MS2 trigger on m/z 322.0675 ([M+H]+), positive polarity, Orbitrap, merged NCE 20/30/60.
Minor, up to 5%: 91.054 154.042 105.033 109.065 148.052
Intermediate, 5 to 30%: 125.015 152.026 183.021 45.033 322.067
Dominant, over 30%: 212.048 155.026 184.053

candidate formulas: C8H14F3N3O5S (-1.3 ppm), C16H10F3NO3 (-3.3 ppm), C16H16ClNO2S (+3.7 ppm); 38 CHNOPSFCl formulas within 5 ppm
formula: C16H16ClNO2S
precursor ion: C16H17ClNO2S+
diagnostic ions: 125.015 = chlorobenzyl; 91.054 = benzyl/tropylium
class: Carboxylic acids and derivatives / Amino acids, peptides, and analogues
smiles: c1csc2c1CN(C(C(=O)OC)c1ccccc1Cl)CC2
name: clopidogrel
